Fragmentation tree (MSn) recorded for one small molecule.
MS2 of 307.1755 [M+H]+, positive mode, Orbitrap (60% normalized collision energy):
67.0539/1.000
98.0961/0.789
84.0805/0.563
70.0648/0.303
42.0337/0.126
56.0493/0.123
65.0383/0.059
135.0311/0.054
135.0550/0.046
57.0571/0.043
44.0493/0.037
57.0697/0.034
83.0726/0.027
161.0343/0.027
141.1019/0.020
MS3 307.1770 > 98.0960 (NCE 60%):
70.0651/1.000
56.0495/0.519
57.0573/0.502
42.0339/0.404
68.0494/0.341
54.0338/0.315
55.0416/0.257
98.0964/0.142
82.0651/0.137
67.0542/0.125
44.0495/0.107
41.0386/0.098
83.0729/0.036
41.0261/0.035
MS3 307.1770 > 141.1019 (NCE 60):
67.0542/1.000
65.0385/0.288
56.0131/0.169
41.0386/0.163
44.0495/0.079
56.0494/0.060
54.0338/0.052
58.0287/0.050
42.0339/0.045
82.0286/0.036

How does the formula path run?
C15H23N4O3+ -(C9H11N3O3)-> C6H12N+
C15H23N4O3+ -(C8H10N2O2)-> C7H13N2O+
Top-ranked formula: C15H22N4O3
Best-matching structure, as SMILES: CNC1(CNC(=O)Nc2cccc(NC(=O)OC)c2)CCC1
